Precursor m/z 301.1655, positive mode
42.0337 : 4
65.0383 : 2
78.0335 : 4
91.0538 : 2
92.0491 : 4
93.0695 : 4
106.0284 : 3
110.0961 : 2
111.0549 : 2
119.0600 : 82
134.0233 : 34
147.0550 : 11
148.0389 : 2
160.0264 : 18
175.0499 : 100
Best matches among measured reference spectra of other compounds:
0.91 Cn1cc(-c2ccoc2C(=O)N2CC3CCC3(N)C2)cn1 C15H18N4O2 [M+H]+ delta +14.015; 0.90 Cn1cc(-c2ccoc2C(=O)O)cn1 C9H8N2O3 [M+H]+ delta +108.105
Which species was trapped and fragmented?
[M+H]+
Which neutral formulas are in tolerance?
C16H20N4O2 (-1.3 ppm), C11H21ClN8 (+1.5 ppm), C8H22ClFN8O (-2.3 ppm), C11H20F4N4O (+3.0 ppm), C9H17FN10O (+3.8 ppm); 14 CHNOPSFCl formulas within 5 ppm
Molecular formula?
C16H20N4O2
Calculated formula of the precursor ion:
C16H21N4O2+
For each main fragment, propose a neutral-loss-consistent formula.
175.0499 C9H7N2O2+, 160.0264 C8H4N2O2+, 147.0550 C8H7N2O+, 134.0233 C7H4NO2+, 119.0600 C7H7N2+, 92.0491 C6H6N+, 78.0335 C5H4N+, 42.0337 C2H4N+
Deduced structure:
c1(C(=O)N2CC3CCCC3(N)C2)occc1-c1cnn(C)c1
Exam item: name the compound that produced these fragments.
2-[3-(1-methyl-1H-pyrazol-4-yl)furan-2-carbonyl]-octahydrocyclopenta[c]pyrrol-3a-amine
Which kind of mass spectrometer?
Orbitrap ID-X
Which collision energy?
NCE 60
